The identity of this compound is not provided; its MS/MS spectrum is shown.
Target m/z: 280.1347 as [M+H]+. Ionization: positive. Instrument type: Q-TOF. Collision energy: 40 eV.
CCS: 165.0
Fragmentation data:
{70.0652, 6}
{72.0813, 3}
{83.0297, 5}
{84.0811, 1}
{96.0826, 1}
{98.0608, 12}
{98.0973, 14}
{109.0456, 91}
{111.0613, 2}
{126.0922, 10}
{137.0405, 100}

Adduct [M+H]+ -> M = 280.1347 - 1.0073 = 279.1274 Da
Formula: C15H18FNO3, +1.3 ppm, RDBE 7 (one of 17 candidates at 10 ppm).
Assigned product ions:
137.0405 C8H6FO+, loss of C7H13NO2
126.0922 C7H12NO+, loss of C8H7FO2
109.0456 C7H6F+, loss of C8H13NO3; fluorobenzyl
98.0973 C6H12N+, loss of C9H7FO3
98.0608 C5H8NO+, loss of C10H11FO2
Proposed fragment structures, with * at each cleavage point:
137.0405 *C(=O)c1cc(C)cc(F)c1
126.0922 *CC1CC(=O)N(CC)C1
109.0456 *c1cc(C)cc(F)c1
Correct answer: CCN1CC(COC(=O)c2cc(C)cc(F)c2)CC1=O with formula C15H18FNO3
